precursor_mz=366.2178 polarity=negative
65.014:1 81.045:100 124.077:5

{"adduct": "[M-H]-", "candidate_formulas": "C17H29F4N3O (+1.1 ppm), C12H27F2N9O2 (-1.4 ppm), C22H29N3O2 (-2.5 ppm); 29 CHNOPSFCl formulas within 10 ppm", "formula": "C22H29N3O2", "smiles": "Cc1cc(C(=O)NCC2CCCC2c2ccccc2)n(C2CCOCC2)n1", "instrument": "Bruker timsTOF Pro 2", "collision_energy": "60 eV", "ccs": "197.7"}
